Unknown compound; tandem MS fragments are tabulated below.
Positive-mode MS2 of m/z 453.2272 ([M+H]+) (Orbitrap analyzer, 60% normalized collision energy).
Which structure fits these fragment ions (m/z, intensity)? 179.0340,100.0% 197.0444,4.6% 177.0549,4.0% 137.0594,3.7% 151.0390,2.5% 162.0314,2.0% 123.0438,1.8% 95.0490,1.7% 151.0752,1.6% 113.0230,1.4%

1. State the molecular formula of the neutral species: C27H32O6
2. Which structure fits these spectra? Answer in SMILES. C=C(C)C(CC=C(C)C)Cc1c(O)cc(OC)c2c1OC(c1ccc(O)cc1OC)CC2=O
3. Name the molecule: (2S)-2'-methoxykurarinone
4. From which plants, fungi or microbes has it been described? Sophora flavescens, Megaselia flavescens
